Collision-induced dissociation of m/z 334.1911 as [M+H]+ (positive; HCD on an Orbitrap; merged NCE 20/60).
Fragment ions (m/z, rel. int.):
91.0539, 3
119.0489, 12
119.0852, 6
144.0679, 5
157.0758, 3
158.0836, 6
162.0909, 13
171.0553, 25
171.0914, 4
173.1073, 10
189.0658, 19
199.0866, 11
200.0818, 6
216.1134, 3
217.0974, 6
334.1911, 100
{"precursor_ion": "C21H24N3O+", "fragments": "200.0818 C11H10N3O+, 199.0866 C12H11N2O+, 173.1073 C11H13N2+, 171.0553 C10H7N2O+, 162.0909 C10H12NO+", "diagnostic_ions": "91.0539 = benzyl/tropylium", "formula": "C21H23N3O", "smiles": "n1ccc(-c2cc(C(=O)NCc3cc(C)ccc3C)n(CC)c2)cc1", "name": "N-[(2,5-DIMETHYLPHENYL)METHYL]-1-ETHYL-4-(PYRIDIN-4-YL)-1H-PYRROLE-2-CARBOXAMIDE"}
